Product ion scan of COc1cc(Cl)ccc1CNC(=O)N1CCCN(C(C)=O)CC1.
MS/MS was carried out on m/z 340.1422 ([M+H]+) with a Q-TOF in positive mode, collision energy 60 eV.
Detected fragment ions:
89.039 23 C7H5+; 91.054 4 C7H7+; 99.000 10 C5H4Cl+; 100.076 3 C5H10NO+; 101.108 4 C5H13N2+; 125.016 100 C7H6Cl+; 127.088 3 C6H11N2O+; 155.026 7 C8H8ClO+
Collision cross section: 171.1
